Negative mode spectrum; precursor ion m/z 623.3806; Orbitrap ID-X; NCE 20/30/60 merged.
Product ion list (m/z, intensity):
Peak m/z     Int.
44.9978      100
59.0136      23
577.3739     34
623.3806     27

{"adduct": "[M+HCOO]-", "formula": "C33H54O8", "precursor_ion": "C34H55O10-", "fragments": "577.3739 C33H53O8-, 59.0136 C2H3O2-, 44.9978 CHO2-", "neutral_losses": "CH2O2 (formic acid from the adduct) to 577.3739", "class": "Lipids and lipid-like molecules / Steroids and steroid derivatives", "smiles": "C1(O)C(CO)OC(OC2CCC3(C)C(CCC4C3CCC3(C)C4CC4OC5(CCC(C)CO5)C(C)C43)C2)C(O)C1O", "name": "TIMOSAPONIN A1", "reported_from": "Anemarrhena asphodeloides, Solanum melongena, Solanum lyratum"}
